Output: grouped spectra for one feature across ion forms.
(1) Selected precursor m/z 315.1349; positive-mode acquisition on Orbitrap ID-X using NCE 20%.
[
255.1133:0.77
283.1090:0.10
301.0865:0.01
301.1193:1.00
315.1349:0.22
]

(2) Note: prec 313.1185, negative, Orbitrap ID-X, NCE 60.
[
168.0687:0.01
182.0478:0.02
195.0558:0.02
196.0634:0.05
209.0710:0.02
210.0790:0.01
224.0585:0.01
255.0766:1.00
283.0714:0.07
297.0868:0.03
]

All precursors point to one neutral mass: 314.1276 from 315.1349 as [M+H]+; 314.1258 from 313.1185 as [M-H]-.
FORMULA	C17H18N2O4
FRAGMENTS	from the [M-H]- precursor, 283.0714 C15H11N2O4-; 255.0766 C14H11N2O3-
CLASS	Indoles and derivatives / Pyridoindoles
NAME	DMCM
SMILES	CCc1c(C(=O)OC)ncc2[nH]c3cc(OC)c(OC)cc3c12
